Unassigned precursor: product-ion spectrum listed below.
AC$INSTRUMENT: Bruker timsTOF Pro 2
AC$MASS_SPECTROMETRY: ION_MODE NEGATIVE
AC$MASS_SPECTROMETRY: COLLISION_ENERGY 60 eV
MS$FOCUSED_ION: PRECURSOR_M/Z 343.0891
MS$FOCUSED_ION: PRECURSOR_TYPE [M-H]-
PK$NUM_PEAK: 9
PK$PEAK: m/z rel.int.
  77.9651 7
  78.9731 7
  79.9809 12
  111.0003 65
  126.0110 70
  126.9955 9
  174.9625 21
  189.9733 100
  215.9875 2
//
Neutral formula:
C15H21ClN2O3S
Notes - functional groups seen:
amide; sulfonamide; benzene ring; aryl chloride
Give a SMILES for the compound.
CC(NS(=O)(=O)c1ccc(Cl)cc1)C(=O)NC1(C(C)C)CC1
